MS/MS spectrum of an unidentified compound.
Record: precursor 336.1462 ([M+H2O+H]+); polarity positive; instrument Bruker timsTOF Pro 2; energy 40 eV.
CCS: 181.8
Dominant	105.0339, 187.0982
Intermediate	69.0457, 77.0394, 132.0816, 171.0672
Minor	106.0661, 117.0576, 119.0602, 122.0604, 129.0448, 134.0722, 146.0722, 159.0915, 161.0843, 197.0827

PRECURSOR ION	C18H18N5O2+
DIAGNOSTIC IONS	105.0339 = benzoyl, 77.0394 = phenyl
FORMULA	C18H15N5O
GROUPS	amide, benzene ring, pyrimidine
SMILES	CC(NC(=O)c1ccccc1)c1nc2c3ccccc3ncn2n1
